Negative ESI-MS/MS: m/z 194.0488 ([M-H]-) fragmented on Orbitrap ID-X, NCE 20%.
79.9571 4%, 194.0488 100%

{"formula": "C6H13NO4S", "fragments": "79.9571 O3S-", "diagnostic_ions": "79.9571 = SO3 radical anion", "class": "Organoheterocyclic compounds > Oxazinanes > Morpholines", "name": "MES", "smiles": "O=S(=O)(O)CCN1CCOCC1"}
